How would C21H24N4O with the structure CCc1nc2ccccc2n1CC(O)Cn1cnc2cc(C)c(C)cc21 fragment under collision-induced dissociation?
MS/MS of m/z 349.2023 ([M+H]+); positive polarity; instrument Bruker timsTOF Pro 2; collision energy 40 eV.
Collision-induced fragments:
119.060, 3 (C7H7N2+)
131.061, 5 (C8H7N2+)
132.068, 5 (C8H8N2+)
132.081, 3
133.077, 3 (C8H9N2+)
145.076, 7 (C9H9N2+)
146.084, 13 (C9H10N2+)
147.092, 57 (C9H11N2+)
157.076, 7 (C10H9N2+)
159.092, 100 (C10H11N2+)
161.108, 76 (C10H13N2+)
169.075, 3 (C11H9N2+)
170.084, 9 (C11H10N2+)
173.109, 3 (C11H13N2+)
185.108, 45 (C12H13N2+)
189.103, 62 (C11H13N2O+)
203.119, 75 (C12H15N2O+)
349.202, 22 (C21H25N4O+)
CCS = 181.2
